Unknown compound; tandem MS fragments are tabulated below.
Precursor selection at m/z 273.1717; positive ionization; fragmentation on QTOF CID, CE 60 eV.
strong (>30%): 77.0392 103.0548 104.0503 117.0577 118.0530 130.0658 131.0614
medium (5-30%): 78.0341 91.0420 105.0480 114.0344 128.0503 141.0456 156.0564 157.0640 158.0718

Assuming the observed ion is [M+H]+, M is 273.1717 - 1.0073 = 272.1644 Da.
Only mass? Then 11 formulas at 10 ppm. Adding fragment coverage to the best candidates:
C12H21FN4O2 -1.6 ppm, 22%
C15H20N4O +2.6 ppm, 98%
C13H25N2O2P -3.5 ppm, 22%
C8H17FN10 +8.3 ppm, 77%
C12H24N4OS -9.8 ppm, 18%
In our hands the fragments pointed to C15H20N4O: +2.6 ppm, RDBE 8.
Taking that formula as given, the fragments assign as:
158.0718 C9H8N3+, loss of C6H13NO
156.0564 C9H6N3+, loss of C6H15NO
141.0456 C9H5N2+, loss of C6H16N2O
131.0614 C8H7N2+, loss of C7H14N2O
118.0530 C7H6N2+, loss of C8H15N2O
78.0341 C5H4N+, loss of C10H17N3O
Substructure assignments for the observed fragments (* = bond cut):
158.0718 *Cc1c[nH]nc1-c1cccnc1
156.0564 *Cc1c[nH]nc1-c1cccnc1
78.0341 *c1cccnc1
So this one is [(oxan-3-yl)methyl]({[3-(pyridin-3-yl)-1H-pyrazol-4-yl]methyl})amine, C15H20N4O, with SMILES c1cncc(-c2n[nH]cc2CNCC2CCCOC2)c1.
